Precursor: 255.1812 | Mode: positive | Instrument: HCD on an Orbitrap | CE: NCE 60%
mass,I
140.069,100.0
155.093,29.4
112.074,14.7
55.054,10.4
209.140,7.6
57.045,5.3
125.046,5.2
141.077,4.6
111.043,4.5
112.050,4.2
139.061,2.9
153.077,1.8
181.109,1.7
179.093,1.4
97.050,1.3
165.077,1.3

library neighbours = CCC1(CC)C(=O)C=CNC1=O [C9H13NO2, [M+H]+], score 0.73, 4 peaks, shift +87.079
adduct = [M+H]+
neutral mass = 254.1743
candidate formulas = C12H22N4O2 (-1.4 ppm), C7H23ClN8 (+2.0 ppm)
formula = C12H22N4O2
name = Interferon receptor agonist
smiles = CCCCC(CO)Nc1nc(NC)ncc1OC
